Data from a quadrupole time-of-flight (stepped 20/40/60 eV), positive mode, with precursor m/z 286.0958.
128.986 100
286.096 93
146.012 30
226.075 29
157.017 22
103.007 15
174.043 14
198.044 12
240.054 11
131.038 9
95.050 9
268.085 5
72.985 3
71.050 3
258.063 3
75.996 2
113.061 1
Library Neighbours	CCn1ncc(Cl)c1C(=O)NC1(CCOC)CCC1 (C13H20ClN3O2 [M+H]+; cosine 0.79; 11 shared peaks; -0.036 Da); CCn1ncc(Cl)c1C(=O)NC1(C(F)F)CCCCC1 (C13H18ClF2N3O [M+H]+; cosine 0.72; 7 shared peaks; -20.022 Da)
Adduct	[M+H]+
Formula	C12H16ClN3O3
Neutral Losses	C2H4O2 (acetic acid) to 226.075
Smiles	O=C(NC1(CC(=O)O)CCC1)c1c(Cl)cnn1CC
Name	2-[1-(4-chloro-1-ethyl-1H-pyrazole-5-amido)cyclobutyl]acetic acid
